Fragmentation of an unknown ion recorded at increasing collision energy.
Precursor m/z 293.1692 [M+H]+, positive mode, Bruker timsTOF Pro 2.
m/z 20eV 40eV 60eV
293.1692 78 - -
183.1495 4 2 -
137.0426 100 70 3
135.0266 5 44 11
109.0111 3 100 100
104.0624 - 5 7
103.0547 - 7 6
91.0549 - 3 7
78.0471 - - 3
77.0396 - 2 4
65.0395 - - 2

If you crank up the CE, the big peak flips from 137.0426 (C8H9S+) to 109.0111 (C6H5S+).
- Molecular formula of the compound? C16H24N2OS
- Any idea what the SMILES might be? NC(=O)CCC1CCCN(CCSc2ccccc2)C1
